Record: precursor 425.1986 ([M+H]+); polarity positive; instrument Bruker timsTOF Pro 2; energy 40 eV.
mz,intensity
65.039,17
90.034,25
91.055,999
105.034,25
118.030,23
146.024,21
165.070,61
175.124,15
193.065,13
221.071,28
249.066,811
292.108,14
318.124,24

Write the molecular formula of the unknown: C26H24N4O2
Identify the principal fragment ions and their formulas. 249.066 C15H9N2O2+; 91.055 C7H7+
Compound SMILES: O=C(c1ccc(-c2nnc(-c3ccccc3)o2)cc1)N1CCN(Cc2ccccc2)CC1
